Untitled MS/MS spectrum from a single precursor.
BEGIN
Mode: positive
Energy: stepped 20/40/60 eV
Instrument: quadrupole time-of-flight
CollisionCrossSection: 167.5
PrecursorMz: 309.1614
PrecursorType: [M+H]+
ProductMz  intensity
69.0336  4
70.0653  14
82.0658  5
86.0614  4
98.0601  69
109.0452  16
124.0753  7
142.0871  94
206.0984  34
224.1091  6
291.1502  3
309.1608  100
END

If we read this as [M+H]+, the neutral should be 309.1614 - 1.0073 = 308.1541 Da.
formula_candidates=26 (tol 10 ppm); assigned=C16H21FN2O3; error=+1.6 ppm; rdbe=7
Formulas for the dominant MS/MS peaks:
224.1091 C12H15FNO2+, loss of C4H7NO
206.0984 C12H13FNO+, loss of C4H9NO2
142.0871 C7H12NO2+, loss of C9H10FNO
124.0753 C7H10NO+, loss of C9H12FNO2
109.0452 C7H6F+, loss of C9H16N2O3; fluorobenzyl
98.0601 C5H8NO+, loss of C11H14FNO2
82.0658 C5H8N+, loss of C11H14FNO3
70.0653 C4H8N+, loss of C12H14FNO3; pyrrolinium (proline/pyrrolidine immonium)
69.0336 C4H5O+, loss of C12H17FN2O2
Give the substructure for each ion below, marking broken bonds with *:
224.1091 *CC(O)CN1CCOc2c(F)cccc2C1
206.0984 *CC(*)CN1CCOc2c(F)cccc2C1
142.0871 *CC(O)CN1CCCC1=O
124.0753 *CC(*)CN1CCCC1=O
So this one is 1-[3-(9-fluoro-2,3,4,5-tetrahydro-1,4-benzoxazepin-4-yl)-2-hydroxypropyl]pyrrolidin-2-one, C16H21FN2O3, with SMILES O=C1CCCN1CC(O)CN1CCOc2c(F)cccc2C1.
